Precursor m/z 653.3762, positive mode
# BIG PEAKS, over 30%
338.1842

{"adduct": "[2M+Na]+", "formula": "C18H25N3O2", "precursor_ion": "C36H50N6NaO4+", "fragments": "338.1842 C18H25N3NaO2+", "instrument": "Bruker timsTOF Pro 2", "collision_energy": "40 eV", "ccs": "258.9"}
